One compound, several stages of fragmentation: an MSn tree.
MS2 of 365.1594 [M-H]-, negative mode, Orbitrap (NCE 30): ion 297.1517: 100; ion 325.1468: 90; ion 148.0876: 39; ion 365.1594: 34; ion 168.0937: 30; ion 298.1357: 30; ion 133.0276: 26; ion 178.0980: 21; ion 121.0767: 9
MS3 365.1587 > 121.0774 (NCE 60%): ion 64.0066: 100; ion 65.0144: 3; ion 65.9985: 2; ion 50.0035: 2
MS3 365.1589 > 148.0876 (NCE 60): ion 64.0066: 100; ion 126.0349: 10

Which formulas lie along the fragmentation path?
C18H20F3N4O- -(C11H11F3N2O)-> C7H9N2-
C18H20F3N4O- -(C10H10F3NO)-> C8H10N3-
Which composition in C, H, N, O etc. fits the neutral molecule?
C18H21F3N4O
In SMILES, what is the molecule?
n1(CC(C)C)ncc(NC(=O)N2CCc3cc(F)ccc3C2)c1C(F)F
